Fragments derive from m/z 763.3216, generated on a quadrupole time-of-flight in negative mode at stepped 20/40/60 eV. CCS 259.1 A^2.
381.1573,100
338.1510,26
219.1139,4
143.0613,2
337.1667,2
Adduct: [2M-H]-
Neutral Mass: 382.1641
Formula: C20H22N4O4
Rdbe: 12
Groups: carboxylic acid, amide, benzene ring, pyrrolidine, pyrazole
Smiles: c1c(C(=O)N2C(C(=O)O)CC3CCCCC32)nn(-c2ccccc2)c1C(N)=O
Name: 1-(5-carbamoyl-1-phenyl-1H-pyrazole-3-carbonyl)-octahydro-1H-indole-2-carboxylic acid
